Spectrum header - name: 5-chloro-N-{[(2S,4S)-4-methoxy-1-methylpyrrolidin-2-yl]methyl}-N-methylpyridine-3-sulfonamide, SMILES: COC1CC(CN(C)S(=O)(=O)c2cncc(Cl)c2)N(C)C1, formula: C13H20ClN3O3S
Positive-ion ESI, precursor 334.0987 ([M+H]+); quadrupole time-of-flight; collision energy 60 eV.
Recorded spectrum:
• 67.042 / 7
• 76.019 / 5
• 77.040 / 2
• 80.050 / 15
• 81.058 / 18
• 82.066 / 100
• 84.081 / 11
• 85.065 / 3
• 94.065 / 16
• 96.081 / 17
• 97.077 / 21
• 98.060 / 2
• 100.077 / 3
• 111.995 / 34
• 114.010 / 2
• 114.092 / 17
• 128.107 / 8
